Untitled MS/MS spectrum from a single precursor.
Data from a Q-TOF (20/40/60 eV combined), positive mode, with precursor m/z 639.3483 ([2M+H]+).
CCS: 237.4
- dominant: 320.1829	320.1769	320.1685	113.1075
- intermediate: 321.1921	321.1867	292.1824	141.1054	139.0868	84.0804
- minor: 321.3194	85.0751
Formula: C17H22FN3O2
Smiles: O=C(NCCCc1cccc(F)c1)N1CCN(C2CC2)C(=O)C1
Name: 4-cyclopropyl-N-[3-(3-fluorophenyl)propyl]-3-oxopiperazine-1-carboxamide
